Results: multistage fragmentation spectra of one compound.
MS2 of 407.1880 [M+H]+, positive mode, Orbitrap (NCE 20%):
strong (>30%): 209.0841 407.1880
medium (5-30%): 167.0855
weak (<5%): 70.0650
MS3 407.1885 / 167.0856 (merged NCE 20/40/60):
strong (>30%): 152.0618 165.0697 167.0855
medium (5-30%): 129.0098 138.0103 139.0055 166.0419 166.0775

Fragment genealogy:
C25H28ClN2O+, minus C12H17ClN2O gives C13H11+
FORMULA	C25H27ClN2O
CLASS	Benzene and substituted derivatives / Diphenylmethanes
SMILES	OC(CN1CCN(c2cccc(Cl)c2)CC1)C(c1ccccc1)c1ccccc1
